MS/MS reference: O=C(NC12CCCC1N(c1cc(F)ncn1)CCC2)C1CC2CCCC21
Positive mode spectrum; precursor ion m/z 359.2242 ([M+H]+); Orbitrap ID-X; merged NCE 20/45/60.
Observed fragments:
55.054[8] [C4H7+]|67.054[30] [C5H7+]|72.044[4] [C3H6NO+]|79.054[43] [C6H7+]|81.070[3] [C6H9+]
91.054[3] [C7H7+]|93.070[6] [C7H9+]|95.085[100] [C7H11+]|107.086[21] [C8H11+]|114.046[11] [C4H5FN3+]
124.112[9] [C8H14N+]|125.096[4] [C8H13O+]|126.046[19] [C5H5FN3+]|140.107[4] [C8H14NO+]|192.094[10] [C10H11FN3+]
220.125[70] [C12H15FN3+]|237.151[42] [C12H18FN4+]|238.135[7]|246.186[3] [C16H24NO+]|359.224[91] [C20H28FN4O+]
